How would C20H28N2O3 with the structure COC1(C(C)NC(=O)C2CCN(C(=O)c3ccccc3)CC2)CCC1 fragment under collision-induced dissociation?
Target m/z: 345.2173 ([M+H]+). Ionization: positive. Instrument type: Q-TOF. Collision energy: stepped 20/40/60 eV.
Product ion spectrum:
30-100%: 77.0386 / 105.0337 / 313.1917 | 5-30%: 81.0699 / 98.0966 / 188.1077 / 216.1029 / 345.2174 | 0-5%: 70.0651 / 215.1185 / 233.1290
